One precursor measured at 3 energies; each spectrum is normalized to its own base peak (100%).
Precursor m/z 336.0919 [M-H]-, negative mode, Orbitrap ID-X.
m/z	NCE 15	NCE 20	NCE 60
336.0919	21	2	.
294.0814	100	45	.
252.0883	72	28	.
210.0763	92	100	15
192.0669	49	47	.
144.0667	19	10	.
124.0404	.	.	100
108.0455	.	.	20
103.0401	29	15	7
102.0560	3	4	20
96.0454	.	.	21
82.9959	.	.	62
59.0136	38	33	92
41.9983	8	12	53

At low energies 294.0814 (C14H16NO4S-) dominates the spectrum; 124.0404 (C6H6NO2-) does so at high energies.
Question: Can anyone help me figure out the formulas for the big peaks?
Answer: 294.0814 C14H16NO4S-; 252.0883 C12H14NO5-; 210.0763 C10H12NO4-; 192.0669 C10H10NO3-; 144.0667 C6H10NO3-; 124.0404 C6H6NO2-; 108.0455 C6H6NO-; 102.0560 C4H8NO2-
Question: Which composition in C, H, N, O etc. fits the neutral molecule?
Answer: C16H19NO5S
Question: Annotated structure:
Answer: CC(=O)OC(C)(C)C(=O)NCC(O)(c1ccco1)c1cccs1
